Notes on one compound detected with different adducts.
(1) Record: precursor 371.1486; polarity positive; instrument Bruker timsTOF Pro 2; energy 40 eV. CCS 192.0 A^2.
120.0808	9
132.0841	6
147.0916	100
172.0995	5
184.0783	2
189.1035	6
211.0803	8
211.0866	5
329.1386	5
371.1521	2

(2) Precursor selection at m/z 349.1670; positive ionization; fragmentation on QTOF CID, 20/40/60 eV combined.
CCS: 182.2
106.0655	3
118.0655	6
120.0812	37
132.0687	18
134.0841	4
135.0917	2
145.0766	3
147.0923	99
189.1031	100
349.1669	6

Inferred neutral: 348.1594 from 371.1486 as [M+Na]+; 348.1597 from 349.1670 as [M+H]+
Formula: C20H20N4O2
Fragments: from the [M+H]+ precursor, 189.1031 C11H13N2O+, 147.0923 C9H11N2+, 132.0687 C8H8N2+, 120.0812 C8H10N+, 118.0655 C8H8N+
Smiles: CC(=O)N1CCc2cccc(NCc3nc(-c4cccc(C)c4)no3)c21
